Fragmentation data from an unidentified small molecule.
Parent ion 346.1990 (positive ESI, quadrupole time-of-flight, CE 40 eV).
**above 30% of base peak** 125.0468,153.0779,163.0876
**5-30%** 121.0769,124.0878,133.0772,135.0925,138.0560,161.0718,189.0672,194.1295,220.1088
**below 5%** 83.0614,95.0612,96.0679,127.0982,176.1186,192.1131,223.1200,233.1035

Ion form [M+H]+; neutral M computed as 346.1990 - 1.0073 = 345.1917.
Mass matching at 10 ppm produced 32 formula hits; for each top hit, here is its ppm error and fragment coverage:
C16H23N7O2 +1.2 ppm, 100%
C17H32NO2PS +7.5 ppm, 85%
C14H22F3N7 +8.2 ppm, 88%
C16H28FN3O2S +9.0 ppm, 85%
Fragment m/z 189.0672 (C10H9N2O2+) is derivable from C16H23N7O2 only; C14H22F3N7 lacks the atoms for it.
Chosen: C16H23N7O2. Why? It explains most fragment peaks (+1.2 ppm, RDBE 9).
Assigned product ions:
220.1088 C11H14N3O2+, loss of C5H10N4
189.0672 C10H9N2O2+, loss of C6H15N5
163.0876 C9H11N2O+, loss of C7H13N5O
161.0718 C9H9N2O+, loss of C7H15N5O
153.0779 C6H9N4O+, loss of C10H15N3O
138.0560 C7H8NO2+, loss of C9H16N6
135.0925 C8H11N2+, loss of C8H13N5O2
125.0468 C4H5N4O+, loss of C12H19N3O
124.0878 C6H10N3+, loss of C10H14N4O2
The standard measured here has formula C16H23N7O2 and structure CCn1nc(C)nc1NC(=O)C1CCC(=O)N(C)C1c1nccn1C.
